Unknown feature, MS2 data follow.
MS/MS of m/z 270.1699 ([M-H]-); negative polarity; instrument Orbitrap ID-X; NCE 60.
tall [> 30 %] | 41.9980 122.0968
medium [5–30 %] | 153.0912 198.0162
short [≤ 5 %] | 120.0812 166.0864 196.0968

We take [M-H]-, so the intact neutral weighs 270.1699 + 1.0073 = 271.1772 Da.
Formula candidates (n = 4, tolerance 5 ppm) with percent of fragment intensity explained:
C15H26FNS +0.7 ppm, 54%
C7H22FN7O3 +1.3 ppm, 60%
C14H25NO4 -4.4 ppm, 96%
C12H24F3NO2 +4.7 ppm, 0%
Since C14H25NO4 explains more fragment intensity than any rival, it was chosen (-4.4 ppm, RDBE 3).
With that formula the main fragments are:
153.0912 C9H13O2-, loss of C5H11NO2
122.0968 C8H12N-, loss of C6H12O4
41.9980 CNO-, loss of C13H24O3; cyanate
Substructures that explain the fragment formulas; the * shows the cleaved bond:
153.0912 *C(CC1CCCCC1)C(=O)O
122.0968 *NC(*)CC1CCCCC1
Thus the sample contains Boc-dl-cha-oh (C14H25NO4), drawn as CC(C)(C)OC(=O)NC(CC1CCCCC1)C(=O)O.
Why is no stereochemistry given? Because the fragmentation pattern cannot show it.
